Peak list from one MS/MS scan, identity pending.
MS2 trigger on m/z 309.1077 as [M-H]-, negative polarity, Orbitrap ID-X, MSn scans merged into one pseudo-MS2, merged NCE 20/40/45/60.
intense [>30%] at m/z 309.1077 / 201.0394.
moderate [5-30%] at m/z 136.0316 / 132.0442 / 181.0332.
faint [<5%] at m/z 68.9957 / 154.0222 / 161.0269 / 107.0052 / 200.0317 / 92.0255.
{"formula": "C13H13F3N6", "smiles": "Cn1cc(CCNc2nccn3nc(C(F)(F)F)cc23)cn1"}
